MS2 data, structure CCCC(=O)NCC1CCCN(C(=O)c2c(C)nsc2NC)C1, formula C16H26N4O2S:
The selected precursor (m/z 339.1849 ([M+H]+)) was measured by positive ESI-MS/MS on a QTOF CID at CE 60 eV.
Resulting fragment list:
69.9749 6
70.9832 4
74.0063 10
81.0702 3 C6H9+
82.0292 48 C4H4NO+
84.0807 4 C5H10N+
84.9749 20
86.0062 60
96.0813 5 C6H10N+
98.0969 100 C6H12N+
114.0013 37
115.1235 31 C6H15N2+
128.0191 2
141.1030 8 C7H13N2O+
155.0279 88 C6H7N2OS+
185.1650 12 C10H21N2O+
